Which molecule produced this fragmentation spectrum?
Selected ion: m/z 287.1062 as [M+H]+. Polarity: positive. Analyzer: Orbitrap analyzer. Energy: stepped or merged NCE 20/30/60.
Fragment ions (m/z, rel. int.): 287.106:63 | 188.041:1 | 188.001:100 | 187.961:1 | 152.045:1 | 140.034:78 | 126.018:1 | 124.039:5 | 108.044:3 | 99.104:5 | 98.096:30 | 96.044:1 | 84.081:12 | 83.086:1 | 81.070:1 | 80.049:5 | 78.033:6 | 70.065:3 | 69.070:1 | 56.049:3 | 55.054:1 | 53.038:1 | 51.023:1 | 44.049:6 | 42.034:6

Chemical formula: C12H18N2O4S
Elucidated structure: CC1CCCN(S(=O)(=O)c2cc(C(=O)O)n(C)c2)C1
Compound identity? 1-METHYL-4-[(3-METHYLPIPERIDIN-1-YL)SULFONYL]-1H-PYRROLE-2-CARBOXYLIC ACID
